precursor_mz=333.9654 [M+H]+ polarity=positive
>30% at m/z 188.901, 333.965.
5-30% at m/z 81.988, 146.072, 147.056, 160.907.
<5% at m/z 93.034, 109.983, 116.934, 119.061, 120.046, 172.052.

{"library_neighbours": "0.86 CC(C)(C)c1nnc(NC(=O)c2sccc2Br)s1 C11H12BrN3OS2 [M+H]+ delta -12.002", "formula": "C13H8BrN3OS", "groups": "amide; benzene ring; thiophene; aryl bromide", "smiles": "O=C(Nc1ccc2nccnc2c1)c1sccc1Br", "instrument": "Bruker timsTOF Pro 2", "collision_energy": "stepped 20/40/60 eV", "ccs": "165.1"}
